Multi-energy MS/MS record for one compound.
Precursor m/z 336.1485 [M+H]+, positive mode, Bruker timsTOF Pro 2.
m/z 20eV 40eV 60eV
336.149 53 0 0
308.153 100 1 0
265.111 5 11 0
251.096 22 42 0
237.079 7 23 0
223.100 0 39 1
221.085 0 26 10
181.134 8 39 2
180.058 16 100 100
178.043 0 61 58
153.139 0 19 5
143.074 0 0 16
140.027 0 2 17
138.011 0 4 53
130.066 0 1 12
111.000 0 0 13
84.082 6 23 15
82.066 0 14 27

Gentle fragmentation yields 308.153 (C16H23ClN3O+) as the main ion, while stronger fragmentation makes 180.058 (C10H11ClN+) the main ion.
formula	C17H22ClN3O2
smiles	CN1CCCN(C2CCCN(c3ccccc3Cl)C2=O)CC1=O
